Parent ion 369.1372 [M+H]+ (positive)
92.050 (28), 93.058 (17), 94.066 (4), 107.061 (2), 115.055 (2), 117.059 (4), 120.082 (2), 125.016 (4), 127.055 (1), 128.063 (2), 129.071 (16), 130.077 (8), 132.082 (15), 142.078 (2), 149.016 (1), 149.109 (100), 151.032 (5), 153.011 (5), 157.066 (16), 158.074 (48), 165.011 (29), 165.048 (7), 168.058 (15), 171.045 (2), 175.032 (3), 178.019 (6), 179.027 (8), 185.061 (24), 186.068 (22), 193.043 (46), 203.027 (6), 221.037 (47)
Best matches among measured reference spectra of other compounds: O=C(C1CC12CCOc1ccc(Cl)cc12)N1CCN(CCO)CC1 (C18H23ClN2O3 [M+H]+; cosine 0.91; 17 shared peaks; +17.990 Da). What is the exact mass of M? 368.1292. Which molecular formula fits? C21H21ClN2O2. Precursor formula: C21H22ClN2O2+. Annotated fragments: 221.037 C12H10ClO2+; 193.043 C11H10ClO+; 185.061 C12H9O2+; 165.011 C9H6ClO+; 157.066 C11H9O+; 129.071 C10H9+; 93.058 C6H7N+; 92.050 C6H6N+. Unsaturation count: 12. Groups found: amide; benzene ring; pyridine; aryl chloride. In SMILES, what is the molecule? C(c1ccccn1)N(C(=O)C1CC12CCOc1ccc(Cl)cc12)C1CC1. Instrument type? Bruker timsTOF Pro 2. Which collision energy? 40 eV. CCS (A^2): 188.3.
